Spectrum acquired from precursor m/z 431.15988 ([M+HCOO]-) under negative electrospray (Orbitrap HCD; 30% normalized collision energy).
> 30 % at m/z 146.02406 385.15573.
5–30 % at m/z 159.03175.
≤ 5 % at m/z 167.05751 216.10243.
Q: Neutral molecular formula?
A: C24H22N2O3
Q: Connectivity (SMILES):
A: c1cccc2c1C(=O)N(C(CC(C)C)C(=O)Nc1ccc3ccccc3c1)C2=O
